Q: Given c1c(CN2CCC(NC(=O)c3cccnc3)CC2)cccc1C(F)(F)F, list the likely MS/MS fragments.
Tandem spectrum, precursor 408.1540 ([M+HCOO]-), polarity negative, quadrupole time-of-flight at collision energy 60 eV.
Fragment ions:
78.0349  100 <C5H4N->, 146.0398  3 <C9H5FN->, 159.0380  4, 159.0420  3 <C8H6F3->, 160.0478  2, 160.0578  8, 200.0679  5 <C10H9F3N->, 258.0756  3, 283.1077  8
